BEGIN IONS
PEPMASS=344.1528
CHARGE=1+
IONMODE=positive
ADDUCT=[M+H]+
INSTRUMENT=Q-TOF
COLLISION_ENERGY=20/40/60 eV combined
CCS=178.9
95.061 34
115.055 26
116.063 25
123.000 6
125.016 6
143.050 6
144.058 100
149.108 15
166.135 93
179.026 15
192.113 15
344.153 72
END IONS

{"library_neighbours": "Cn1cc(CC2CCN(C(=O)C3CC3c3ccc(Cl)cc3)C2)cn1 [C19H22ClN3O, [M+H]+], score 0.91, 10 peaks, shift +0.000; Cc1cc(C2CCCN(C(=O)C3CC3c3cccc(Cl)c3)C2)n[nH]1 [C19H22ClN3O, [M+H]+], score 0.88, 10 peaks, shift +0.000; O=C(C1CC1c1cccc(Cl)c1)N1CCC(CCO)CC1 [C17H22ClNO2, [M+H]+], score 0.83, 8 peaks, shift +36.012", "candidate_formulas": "C19H22ClN3O (+1.1 ppm), C17H18FN5O2 (+3.1 ppm), C12H19ClFN9 (+5.6 ppm), C12H25NO10 (-6.8 ppm), C16H22FNO6 (+7.0 ppm); 48 CHNOPSFCl formulas within 10 ppm", "formula": "C19H22ClN3O", "diagnostic_ions": "125.016 = chlorobenzyl", "groups": "amide, benzene ring, pyrrolidine, pyrazole, aryl chloride", "name": "4-({1-[2-(3-chlorophenyl)cyclopropanecarbonyl]pyrrolidin-3-yl}methyl)-1-methyl-1H-pyrazole", "smiles": "Cn1cc(CC2CCN(C(=O)C3CC3c3cccc(Cl)c3)C2)cn1"}
